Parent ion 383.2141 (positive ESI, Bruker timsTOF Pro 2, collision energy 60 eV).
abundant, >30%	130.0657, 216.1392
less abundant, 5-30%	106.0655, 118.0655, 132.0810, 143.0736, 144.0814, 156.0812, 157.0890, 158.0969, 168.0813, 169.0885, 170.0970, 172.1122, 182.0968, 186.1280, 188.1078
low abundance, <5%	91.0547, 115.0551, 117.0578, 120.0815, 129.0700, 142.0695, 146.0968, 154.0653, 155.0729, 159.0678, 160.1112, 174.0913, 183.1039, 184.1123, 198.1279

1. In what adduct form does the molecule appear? [M+H]+
2. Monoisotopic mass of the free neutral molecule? 382.2057
3. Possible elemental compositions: C10H26F4N8O3 (+1.1 ppm), C21H32FO3P (-1.3 ppm), C22H32ClFO2 (-1.7 ppm), C23H27FN2O2 (+3.1 ppm), C12H27FN8O5 (-5.3 ppm); 53 CHNOPSFCl formulas within 10 ppm
4. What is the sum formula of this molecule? C23H27FN2O2
5. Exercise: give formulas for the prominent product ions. 172.1122 C12H14N+; 158.0969 C11H12N+; 157.0890 C11H11N+; 156.0812 C11H10N+; 132.0810 C9H10N+
6. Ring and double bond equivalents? 11
7. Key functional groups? amide; aniline nitrogen; benzene ring; aryl fluoride
8. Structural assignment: CC(C(=O)NCCc1ccc(F)cc1)N1CC2(CCOCC2)c2ccccc21
